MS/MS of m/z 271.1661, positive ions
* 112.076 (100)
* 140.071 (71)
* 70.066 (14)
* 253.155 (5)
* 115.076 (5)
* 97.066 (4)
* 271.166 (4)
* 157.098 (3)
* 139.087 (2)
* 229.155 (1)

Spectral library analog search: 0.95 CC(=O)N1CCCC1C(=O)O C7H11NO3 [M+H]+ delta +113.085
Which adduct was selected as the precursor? [M+H]+
Exact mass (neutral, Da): 270.1580
Molecular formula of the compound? C13H22N2O4
What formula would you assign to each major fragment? 140.071 C7H10NO2+; 112.076 C6H10NO+; 70.066 C4H8N+
Anything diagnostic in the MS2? 70.066 = pyrrolinium (proline/pyrrolidine immonium)
Annotation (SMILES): CC(=O)N1CCCC1C(=O)NC(C)(C)CCC(=O)O
MS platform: Bruker timsTOF Pro 2
Which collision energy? 20 eV
CCS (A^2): 160.7
